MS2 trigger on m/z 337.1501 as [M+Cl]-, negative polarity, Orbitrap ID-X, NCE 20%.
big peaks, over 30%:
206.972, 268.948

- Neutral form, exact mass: 302.1806
- From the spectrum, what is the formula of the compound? C15H24F2N2O2
